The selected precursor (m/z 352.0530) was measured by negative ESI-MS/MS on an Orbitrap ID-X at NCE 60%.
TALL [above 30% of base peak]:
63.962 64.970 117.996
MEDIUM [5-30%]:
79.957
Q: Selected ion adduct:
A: [M-H]-
Q: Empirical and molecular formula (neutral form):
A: C15H16ClN3O3S
Q: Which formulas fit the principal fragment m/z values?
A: 79.957 O3S-; 64.970 HO2S-; 63.962 O2S-
Q: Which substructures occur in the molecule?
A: amide, sulfone, benzene ring, pyrazole, aryl chloride
Q: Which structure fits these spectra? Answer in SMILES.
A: Cc1ccc(Cl)cc1NC(=O)c1c2c(nn1C)CCS(=O)(=O)C2
